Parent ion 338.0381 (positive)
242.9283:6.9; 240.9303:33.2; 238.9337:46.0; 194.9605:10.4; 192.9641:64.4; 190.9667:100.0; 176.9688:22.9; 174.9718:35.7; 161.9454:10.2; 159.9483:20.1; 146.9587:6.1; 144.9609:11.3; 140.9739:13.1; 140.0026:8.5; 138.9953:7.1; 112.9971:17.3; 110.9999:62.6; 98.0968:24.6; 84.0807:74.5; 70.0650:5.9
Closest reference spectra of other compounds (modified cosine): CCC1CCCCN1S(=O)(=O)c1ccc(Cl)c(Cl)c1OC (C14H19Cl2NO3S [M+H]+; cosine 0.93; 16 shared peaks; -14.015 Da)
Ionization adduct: [M+H]+
Formula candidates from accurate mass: C13H17Cl2NO3S (+0.6 ppm), C10H13FN3O5PS (+3.2 ppm), C22H5F2NO (-9.2 ppm); 106 CHNOPSFCl formulas within 10 ppm
What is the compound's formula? C13H17Cl2NO3S
Exercise: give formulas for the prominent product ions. 238.9337 C7H5Cl2O3S+; 110.9999 C6H4Cl+; 84.0807 C5H10N+
Enter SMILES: COc1c(S(=O)(=O)N2CCCCC2C)ccc(Cl)c1Cl
Instrument: Bruker timsTOF Pro 2
CE: 40 eV
CCS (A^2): 165.3
